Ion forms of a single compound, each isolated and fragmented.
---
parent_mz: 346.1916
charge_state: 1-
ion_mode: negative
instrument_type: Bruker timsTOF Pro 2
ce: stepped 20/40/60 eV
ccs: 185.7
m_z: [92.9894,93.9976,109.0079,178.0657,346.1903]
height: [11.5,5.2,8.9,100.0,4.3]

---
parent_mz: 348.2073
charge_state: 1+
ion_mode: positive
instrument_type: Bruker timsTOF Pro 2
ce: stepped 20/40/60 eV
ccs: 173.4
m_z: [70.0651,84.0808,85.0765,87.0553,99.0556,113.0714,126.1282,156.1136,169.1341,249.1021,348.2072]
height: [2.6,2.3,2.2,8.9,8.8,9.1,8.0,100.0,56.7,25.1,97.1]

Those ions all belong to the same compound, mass 347.1989 from 346.1916 as [M-H]-; 347.2000 from 348.2073 as [M+H]+.
formula: C14H29N5O3S
fragments: from the [M+H]+ precursor, 249.1021 C8H17N4O3S+; 169.1341 C9H17N2O+; 156.1136 C7H14N3O+; 113.0714 C5H9N2O+; 87.0553 C3H7N2O+
smiles: CNS(=O)(=O)N1CCN(C(=O)NCCN2CCC(C)CC2)CC1
name: N-[2-(4-methylpiperidin-1-yl)ethyl]-4-(methylsulfamoyl)piperazine-1-carboxamide
